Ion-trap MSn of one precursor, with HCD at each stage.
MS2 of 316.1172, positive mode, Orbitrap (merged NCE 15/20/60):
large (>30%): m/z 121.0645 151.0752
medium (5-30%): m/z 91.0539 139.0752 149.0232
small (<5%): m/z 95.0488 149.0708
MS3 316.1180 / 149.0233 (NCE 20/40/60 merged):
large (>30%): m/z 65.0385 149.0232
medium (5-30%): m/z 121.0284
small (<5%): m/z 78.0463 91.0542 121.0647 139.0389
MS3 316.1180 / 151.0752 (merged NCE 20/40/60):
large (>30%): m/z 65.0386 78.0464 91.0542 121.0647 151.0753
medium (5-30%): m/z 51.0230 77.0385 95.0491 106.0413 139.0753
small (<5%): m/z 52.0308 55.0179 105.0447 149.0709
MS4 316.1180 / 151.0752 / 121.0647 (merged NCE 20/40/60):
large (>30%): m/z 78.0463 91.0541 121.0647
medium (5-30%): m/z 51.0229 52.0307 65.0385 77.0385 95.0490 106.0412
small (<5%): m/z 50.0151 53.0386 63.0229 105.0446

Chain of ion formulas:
C17H18NO5+, minus C9H13NO2 gives C8H5O3+
C17H18NO5+, minus C8H7NO3 gives C9H11O2+, minus CH2O gives C8H9O+
Adduct	[M+H]+
Formula	C17H17NO5
Smiles	COc1ccc(CNC(=O)c2ccc3c(c2)OCO3)c(OC)c1
